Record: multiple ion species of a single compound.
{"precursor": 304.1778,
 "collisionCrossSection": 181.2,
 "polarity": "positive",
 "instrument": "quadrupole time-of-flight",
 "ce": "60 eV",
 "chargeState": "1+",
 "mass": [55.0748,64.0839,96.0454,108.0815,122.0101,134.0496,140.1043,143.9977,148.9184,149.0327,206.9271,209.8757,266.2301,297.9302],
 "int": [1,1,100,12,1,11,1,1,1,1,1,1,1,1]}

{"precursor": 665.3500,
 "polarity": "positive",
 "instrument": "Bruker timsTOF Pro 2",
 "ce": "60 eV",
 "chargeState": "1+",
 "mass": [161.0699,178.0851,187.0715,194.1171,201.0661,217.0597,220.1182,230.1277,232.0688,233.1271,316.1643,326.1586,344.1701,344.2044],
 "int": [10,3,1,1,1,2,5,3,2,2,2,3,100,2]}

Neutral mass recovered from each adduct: 321.1811 from 304.1778 as [M+H-H2O]+; 321.1804 from 665.3500 as [2M+Na]+.
Question: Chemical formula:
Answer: C15H23N5O3
Question: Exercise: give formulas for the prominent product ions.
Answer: from the [2M+Na]+ precursor, 344.1701 C15H23N5NaO3+, 326.1586 C15H21N5NaO2+
Question: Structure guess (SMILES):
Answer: CCC(NC(=O)c1nnn(Cc2cc(C)no2)c1C)C(C)(C)O
